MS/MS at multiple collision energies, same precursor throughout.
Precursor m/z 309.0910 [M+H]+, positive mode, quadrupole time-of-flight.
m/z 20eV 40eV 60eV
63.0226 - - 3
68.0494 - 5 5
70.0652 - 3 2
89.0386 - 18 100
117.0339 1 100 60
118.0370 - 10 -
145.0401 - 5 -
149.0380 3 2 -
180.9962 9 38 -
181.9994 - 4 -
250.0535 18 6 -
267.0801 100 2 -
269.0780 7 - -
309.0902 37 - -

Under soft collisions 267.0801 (C12H15N2O3S+) leads; under hard collisions 89.0386 (C7H5+) leads.
Anyone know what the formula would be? C14H16N2O4S. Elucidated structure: CC(=O)NC1CCN(S(=O)(=O)c2cccc3ccoc23)C1.
